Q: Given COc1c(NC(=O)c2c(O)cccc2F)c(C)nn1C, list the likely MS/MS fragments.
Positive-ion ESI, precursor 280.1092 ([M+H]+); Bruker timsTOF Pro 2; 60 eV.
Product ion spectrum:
(139.020, 100%) C7H4FO2+
(127.075, 94%)
(83.030, 53%) C5H4F+
(69.045, 30%)
(83.061, 25%) C4H7N2+
(110.072, 16%) C5H8N3+
(126.067, 15%)
(111.025, 13%) C6H4FO+
(111.056, 10%) C5H7N2O+
(86.048, 10%)
(142.098, 10%) C6H12N3O+
(82.053, 8%) C4H6N2+
(70.053, 8%)
(110.017, 7%)
(111.079, 7%)
(99.079, 6%)
(98.061, 5%)
(81.044, 5%) C4H5N2+
(176.050, 5%)
(134.040, 4%)
Ion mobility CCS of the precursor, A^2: 162.6
